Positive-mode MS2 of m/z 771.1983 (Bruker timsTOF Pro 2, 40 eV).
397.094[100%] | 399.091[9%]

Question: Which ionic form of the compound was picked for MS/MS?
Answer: [2M+Na]+
Question: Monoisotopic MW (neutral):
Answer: 374.1049
Question: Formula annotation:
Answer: C17H18N4O4S
